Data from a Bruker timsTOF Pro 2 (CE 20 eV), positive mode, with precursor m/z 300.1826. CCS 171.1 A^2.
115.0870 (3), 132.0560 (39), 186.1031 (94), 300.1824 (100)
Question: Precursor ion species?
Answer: [M+H]+
Question: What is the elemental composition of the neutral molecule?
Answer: C16H21N5O
Question: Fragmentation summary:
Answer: 186.1031 C11H12N3+, 132.0560 C7H6N3+, 115.0870 C5H11N2O+
Question: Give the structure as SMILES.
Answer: CCN1CCN(C2CCN(c3ccc(C#N)cn3)CC2)C1=O
